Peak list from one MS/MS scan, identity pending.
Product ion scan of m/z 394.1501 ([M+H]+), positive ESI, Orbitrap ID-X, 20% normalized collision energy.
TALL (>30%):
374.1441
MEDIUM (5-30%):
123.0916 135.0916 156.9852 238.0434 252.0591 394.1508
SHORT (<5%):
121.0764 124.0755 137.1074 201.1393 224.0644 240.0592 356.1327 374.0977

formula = C20H22ClF2N3O
name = Befiradol
smiles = Cc1ccc(CNCC2(F)CCN(C(=O)c3ccc(F)c(Cl)c3)CC2)nc1
